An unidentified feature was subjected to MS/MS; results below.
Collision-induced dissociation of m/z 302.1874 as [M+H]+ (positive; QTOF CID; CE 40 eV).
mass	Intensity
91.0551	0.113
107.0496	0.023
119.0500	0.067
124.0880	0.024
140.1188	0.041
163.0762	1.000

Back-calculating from [M+H]+, 302.1874 - 1.0073 yields a neutral mass of 301.1801 Da.
How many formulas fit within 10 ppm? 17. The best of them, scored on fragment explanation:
C14H24FN3O3 -0.2 ppm, 100%
C10H23N9S +1.4 ppm, 100%
C17H23N3O2 +3.6 ppm, 100%
C12H24ClN7 +6.5 ppm, 100%
Same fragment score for C17H23N3O2 and C10H23N9S; reported formula C17H23N3O2 (error +3.6 ppm, RDBE 8).
Fragment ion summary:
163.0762 C10H11O2+, loss of C7H13N3
140.1188 C7H14N3+, loss of C10H10O2
119.0500 C8H7O+, loss of C9H17N3O
91.0551 C7H7+, loss of C10H17N3O2; benzyl/tropylium
Pieces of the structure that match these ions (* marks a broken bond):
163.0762 *C(C)c1ccc2c(c1)OCCO2
140.1188 *Nc1c(C)nn(CC)c1C
Match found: C17H23N3O2 / CCn1nc(C)c(NC(C)c2ccc3c(c2)OCCO3)c1C
